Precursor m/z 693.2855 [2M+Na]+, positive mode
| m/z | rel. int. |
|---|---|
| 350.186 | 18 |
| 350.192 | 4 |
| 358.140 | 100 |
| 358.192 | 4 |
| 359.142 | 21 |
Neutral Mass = 335.1495
Formula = C17H17N7O
Rdbe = 13
Instrument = Bruker timsTOF Pro 2
Collision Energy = 20 eV
Ccs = 262.3
